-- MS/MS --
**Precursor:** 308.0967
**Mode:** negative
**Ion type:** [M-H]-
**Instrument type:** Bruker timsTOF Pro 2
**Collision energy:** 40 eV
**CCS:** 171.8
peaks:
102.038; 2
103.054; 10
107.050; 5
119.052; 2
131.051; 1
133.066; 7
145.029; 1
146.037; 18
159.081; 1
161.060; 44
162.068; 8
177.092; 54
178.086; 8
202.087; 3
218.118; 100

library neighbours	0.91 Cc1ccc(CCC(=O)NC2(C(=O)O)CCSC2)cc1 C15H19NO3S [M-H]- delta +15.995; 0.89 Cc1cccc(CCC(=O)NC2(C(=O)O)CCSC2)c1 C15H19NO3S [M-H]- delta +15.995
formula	C15H19NO4S
precursor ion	C15H18NO4S-
fragments	218.118 C13H16NO2-; 161.060 C10H9O2-; 146.037 C9H6O2-
smiles	COc1cccc(CCC(=O)NC2(C(=O)O)CCSC2)c1
